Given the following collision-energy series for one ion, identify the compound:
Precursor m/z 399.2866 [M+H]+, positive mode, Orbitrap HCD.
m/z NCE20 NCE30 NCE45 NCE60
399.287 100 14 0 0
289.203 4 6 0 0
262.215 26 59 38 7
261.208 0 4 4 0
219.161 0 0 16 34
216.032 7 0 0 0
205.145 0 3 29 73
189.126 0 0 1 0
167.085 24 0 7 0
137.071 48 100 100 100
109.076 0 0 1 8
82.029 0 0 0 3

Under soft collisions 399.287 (C22H35N6O+) leads; under hard collisions 137.071 (C7H9N2O+) leads.
fragments	219.161 C12H19N4+; 205.145 C11H17N4+; 137.071 C7H9N2O+
formula	C22H34N6O
smiles	C1CCN(c2nc(C)cc(CN(CC(C)C)C(=O)c3cn(C)nc3CC)n2)CC1
